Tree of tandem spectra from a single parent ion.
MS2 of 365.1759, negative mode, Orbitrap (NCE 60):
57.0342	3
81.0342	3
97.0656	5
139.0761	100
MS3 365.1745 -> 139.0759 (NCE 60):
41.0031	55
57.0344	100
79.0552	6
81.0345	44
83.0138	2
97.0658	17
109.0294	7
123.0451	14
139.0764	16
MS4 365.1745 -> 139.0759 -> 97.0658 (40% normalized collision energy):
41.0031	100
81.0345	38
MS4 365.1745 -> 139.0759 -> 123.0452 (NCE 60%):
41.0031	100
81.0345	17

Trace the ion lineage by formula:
C23H25O4- -(C15H14O2)-> C8H11O2- -(C2H2O)-> C6H9O-
C23H25O4- -(C15H14O2)-> C8H11O2- -(CH4)-> C7H7O2-
adduct	[M-H]-
formula	C23H26O4
class	Organoheterocyclic compounds > Benzopyrans > 1-benzopyrans
smiles	CC1(C)CC(=O)C(C2C3=C(CC(C)(C)CC3=O)Oc3ccccc32)C(=O)C1
